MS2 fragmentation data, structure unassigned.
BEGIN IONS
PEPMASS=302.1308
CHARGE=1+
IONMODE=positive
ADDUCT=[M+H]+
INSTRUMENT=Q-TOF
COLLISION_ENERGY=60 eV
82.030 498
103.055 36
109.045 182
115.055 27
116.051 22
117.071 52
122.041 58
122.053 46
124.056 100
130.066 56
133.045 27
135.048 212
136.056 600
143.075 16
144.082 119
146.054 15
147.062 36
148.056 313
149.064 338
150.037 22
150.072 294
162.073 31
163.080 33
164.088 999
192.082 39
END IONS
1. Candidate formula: C16H16FN3O2
2. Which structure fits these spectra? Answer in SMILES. COc1cc(C(=O)N2CC(C)Cc3cccc(F)c32)ncn1
